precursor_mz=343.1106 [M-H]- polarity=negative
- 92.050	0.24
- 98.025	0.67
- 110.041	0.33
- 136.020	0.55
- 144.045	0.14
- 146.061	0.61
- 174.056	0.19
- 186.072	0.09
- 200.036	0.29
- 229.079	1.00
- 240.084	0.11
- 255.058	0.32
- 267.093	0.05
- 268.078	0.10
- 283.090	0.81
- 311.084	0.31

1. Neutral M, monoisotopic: 344.1172
2. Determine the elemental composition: C18H17FN2O4
3. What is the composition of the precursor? C18H16FN2O4-
4. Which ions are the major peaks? 283.090 C16H12FN2O2-, 229.079 C13H10FN2O-, 98.025 C4H4NO2-
5. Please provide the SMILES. c1cc(NC(=O)CCC(=O)OC)cc(C(=O)Nc2cccc(F)c2)c1
6. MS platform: Bruker timsTOF Pro 2
7. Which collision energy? 40 eV
8. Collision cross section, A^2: 185.4
